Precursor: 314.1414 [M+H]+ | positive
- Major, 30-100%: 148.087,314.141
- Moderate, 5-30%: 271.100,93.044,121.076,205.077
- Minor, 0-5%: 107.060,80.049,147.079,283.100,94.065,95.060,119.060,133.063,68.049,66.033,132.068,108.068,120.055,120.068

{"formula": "C16H16FN5O", "smiles": "Cc1ccc(N2CC(N(C)c3nc4ccc(F)cc4o3)C2)nn1", "instrument": "Orbitrap ID-X", "collision_energy": "NCE 20/30/60 merged"}
